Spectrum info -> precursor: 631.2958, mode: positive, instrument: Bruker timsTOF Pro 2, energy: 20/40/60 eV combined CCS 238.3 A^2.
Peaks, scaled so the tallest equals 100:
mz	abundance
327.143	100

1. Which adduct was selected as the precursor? [2M+Na]+
2. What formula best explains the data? C15H20N4O3
3. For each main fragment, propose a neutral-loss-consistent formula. 327.143 C15H20N4NaO3+
